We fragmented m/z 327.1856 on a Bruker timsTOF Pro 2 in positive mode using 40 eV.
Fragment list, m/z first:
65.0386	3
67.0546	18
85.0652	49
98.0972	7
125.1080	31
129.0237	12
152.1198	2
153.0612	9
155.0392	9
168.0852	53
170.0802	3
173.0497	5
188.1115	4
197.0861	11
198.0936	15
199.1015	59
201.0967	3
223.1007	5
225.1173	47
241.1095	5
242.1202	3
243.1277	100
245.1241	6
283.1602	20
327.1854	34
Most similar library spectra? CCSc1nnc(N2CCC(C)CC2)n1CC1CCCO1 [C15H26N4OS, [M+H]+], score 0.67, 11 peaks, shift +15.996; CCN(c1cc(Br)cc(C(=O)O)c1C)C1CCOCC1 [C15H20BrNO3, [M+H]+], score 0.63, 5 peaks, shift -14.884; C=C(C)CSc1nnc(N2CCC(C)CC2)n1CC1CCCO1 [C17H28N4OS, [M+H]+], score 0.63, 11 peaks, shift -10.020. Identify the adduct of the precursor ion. [M+H]+. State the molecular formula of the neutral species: C15H26N4O2S. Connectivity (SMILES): CC1CCN(c2nnc(SCCO)n2CC2CCCO2)CC1.
